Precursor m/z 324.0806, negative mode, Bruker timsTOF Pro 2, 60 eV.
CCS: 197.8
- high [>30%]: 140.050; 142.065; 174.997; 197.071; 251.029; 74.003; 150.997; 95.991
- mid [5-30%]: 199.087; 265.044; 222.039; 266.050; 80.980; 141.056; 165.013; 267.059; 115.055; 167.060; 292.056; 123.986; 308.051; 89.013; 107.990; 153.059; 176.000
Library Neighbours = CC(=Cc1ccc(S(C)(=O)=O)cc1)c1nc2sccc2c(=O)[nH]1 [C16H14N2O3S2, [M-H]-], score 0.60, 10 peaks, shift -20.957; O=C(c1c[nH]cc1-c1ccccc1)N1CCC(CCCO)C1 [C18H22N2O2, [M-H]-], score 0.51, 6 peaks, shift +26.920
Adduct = [M-H]-
Candidate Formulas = C17H15N3O2S (-1.9 ppm), C18H16NO3P (+3.4 ppm), C7H18F3N5O2S2 (+7.6 ppm); 67 CHNOPSFCl formulas within 10 ppm
Formula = C17H15N3O2S
Fragments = 251.029 C14H7N2OS-, 174.997 C8H3N2OS-, 150.997 C6H3N2OS-
Smiles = CNC(=O)c1ccc(C=C(C)c2nc3sccc3c(=O)[nH]2)cc1
